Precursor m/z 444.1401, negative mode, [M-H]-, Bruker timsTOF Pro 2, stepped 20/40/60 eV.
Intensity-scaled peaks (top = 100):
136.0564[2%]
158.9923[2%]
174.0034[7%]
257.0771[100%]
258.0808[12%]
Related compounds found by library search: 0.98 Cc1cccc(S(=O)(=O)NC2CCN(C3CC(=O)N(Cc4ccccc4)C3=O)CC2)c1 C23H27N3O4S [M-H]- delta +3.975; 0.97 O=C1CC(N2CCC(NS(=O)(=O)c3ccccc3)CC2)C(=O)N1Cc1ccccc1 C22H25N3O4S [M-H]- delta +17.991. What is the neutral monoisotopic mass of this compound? 445.1472. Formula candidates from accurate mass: C22H24FN3O4S (+0.5 ppm), C18H29ClN5O2PS (+1.3 ppm), C12H25F5N5O5P (-8.9 ppm); 222 CHNOPSFCl formulas within 10 ppm. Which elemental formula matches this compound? C22H24FN3O4S. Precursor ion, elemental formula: C22H23FN3O4S-. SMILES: O=C1CC(N2CCC(NS(=O)(=O)c3ccc(F)cc3)CC2)C(=O)N1Cc1ccccc1.
